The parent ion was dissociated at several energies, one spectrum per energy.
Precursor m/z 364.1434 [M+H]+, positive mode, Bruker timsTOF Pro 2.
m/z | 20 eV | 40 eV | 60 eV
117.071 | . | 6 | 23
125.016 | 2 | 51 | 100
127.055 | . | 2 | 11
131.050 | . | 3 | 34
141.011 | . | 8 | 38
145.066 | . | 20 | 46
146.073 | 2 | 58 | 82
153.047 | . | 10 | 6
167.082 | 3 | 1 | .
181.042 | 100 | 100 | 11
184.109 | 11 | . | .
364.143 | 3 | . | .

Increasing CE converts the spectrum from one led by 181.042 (C10H10ClO+) to one led by 125.016 (C7H6Cl+).
Q: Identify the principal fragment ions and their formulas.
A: 184.109 C8H14N3O2+, 181.042 C10H10ClO+, 153.047 C9H10Cl+, 145.066 C10H9O+, 141.011 C7H6ClO+, 131.050 C9H7O+, 127.055 C10H7+, 125.016 C7H6Cl+
Q: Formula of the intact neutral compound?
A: C18H22ClN3O3
Q: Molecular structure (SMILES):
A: CC(C)c1noc(CCC(=O)NC2CCCOc3cc(Cl)ccc32)n1
